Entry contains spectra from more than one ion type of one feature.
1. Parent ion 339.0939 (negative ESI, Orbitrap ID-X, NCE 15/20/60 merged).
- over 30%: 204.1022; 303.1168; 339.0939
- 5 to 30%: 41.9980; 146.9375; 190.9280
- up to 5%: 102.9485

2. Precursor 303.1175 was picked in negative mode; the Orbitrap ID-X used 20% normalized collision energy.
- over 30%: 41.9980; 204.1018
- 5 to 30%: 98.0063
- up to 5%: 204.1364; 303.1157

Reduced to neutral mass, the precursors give 304.1245 from 339.0939 as [M+Cl]-; 304.1248 from 303.1175 as [M-H]-.
Q: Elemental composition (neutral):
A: C16H20N2O2S
Q: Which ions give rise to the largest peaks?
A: from the [M+Cl]- precursor, 303.1168 C16H19N2O2S-, 204.1022 C12H14NO2-, 41.9980 CNO-
Q: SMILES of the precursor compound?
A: N(C(=O)NCC(C)(O)CCc1ccccc1)c1cccs1
